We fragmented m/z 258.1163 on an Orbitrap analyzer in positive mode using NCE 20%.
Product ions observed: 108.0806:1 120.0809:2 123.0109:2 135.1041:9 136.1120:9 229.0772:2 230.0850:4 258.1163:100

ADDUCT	[M+H]+
NEUTRAL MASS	257.1086
FRAGMENTS	230.0850 C10H16NO3S+; 136.1120 C9H14N+; 135.1041 C9H13N+
FORMULA	C12H19NO3S
SMILES	CCN(CCCS(=O)(=O)O)c1cccc(C)c1
